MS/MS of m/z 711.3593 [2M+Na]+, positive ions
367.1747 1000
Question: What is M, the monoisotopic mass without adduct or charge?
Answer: 344.1848
Question: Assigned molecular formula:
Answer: C18H24N4O3
Question: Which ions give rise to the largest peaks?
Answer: 367.1747 C18H24N4NaO3+
Question: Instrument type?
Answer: Bruker timsTOF Pro 2
Question: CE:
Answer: 40 eV
Question: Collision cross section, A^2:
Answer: 263.5
